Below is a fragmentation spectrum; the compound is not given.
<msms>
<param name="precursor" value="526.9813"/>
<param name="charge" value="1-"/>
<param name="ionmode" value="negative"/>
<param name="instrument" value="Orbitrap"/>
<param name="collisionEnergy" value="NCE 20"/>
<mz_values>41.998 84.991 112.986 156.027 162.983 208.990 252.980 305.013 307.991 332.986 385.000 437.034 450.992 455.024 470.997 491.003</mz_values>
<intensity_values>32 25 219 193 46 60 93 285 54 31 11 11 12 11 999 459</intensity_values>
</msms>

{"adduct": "[M+Cl]-", "neutral_mass": "492.0123", "precursor_ion": "C17H9Cl2F8N2O4-", "fragments": "491.003 C17H8ClF8N2O4-; 470.997 C17H7ClF7N2O4-; 112.986 C2F3O2-", "neutral_losses": "ClH (hydrogen chloride) to 491.003", "diagnostic_ions": "41.998 = cyanate", "formula": "C17H9ClF8N2O4", "rdbe": "10", "class": "Phenol ethers", "groups": "amide, imide, urea, benzene ring, trifluoromethyl, aryl fluoride, aryl chloride", "smiles": "O=C(NC(=O)c1c(F)cccc1F)Nc1ccc(OC(F)(F)C(F)OC(F)(F)F)c(Cl)c1", "name": "Novaluron"}
